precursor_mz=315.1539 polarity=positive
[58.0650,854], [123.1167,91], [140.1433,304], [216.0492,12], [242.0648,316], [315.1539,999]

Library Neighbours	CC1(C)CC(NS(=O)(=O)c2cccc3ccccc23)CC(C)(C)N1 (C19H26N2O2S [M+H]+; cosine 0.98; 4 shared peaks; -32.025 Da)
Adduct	[M+H]+
Formula	C15H23FN2O2S
Smiles	CC1(C)CC(NS(=O)(=O)c2ccccc2F)CC(C)(C)N1
Instrument	Orbitrap ID-X
Collision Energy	NCE 20%
